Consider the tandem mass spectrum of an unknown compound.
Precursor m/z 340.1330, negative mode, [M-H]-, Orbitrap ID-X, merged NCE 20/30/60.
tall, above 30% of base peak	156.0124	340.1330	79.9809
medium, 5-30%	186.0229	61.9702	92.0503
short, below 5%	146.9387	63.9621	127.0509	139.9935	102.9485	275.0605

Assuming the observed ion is [M-H]-, M is 340.1330 + 1.0073 = 341.1403 Da.
Candidates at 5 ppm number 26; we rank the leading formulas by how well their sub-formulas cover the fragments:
C10H24ClN7O2S +0.6 ppm, 97%
C9H24N7O3PS +1.1 ppm, 97%
C15H23N3O4S -1.9 ppm, 97%
C14H26F2NO2PS +3.8 ppm, 86%
C13H17F2N7O2 -2.6 ppm, 59%
Rather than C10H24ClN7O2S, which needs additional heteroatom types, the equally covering C15H23N3O4S is selected (-1.9 ppm, RDBE 6).
Explaining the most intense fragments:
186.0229 C7H8NO3S-, loss of C8H14N2O
156.0124 C6H6NO2S-, loss of C9H16N2O2
92.0503 C6H6N-, loss of C9H16N2O4S
79.9809 H2NO2S-, loss of C15H20N2O2
61.9702 NOS-, loss of C15H22N2O3
Suggested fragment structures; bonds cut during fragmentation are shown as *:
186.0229 *c1cc(S(N)(=O)=O)ccc1OC
156.0124 *c1ccc(S(N)(=O)=O)cc1*
79.9809 *S(N)(=O)=O
Answer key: Levosulpiride (C15H23N3O4S); SMILES CCN1CCCC1CNC(=O)c1cc(S(N)(=O)=O)ccc1OC
What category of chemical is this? Benzene and substituted derivatives / Benzenesulfonamides
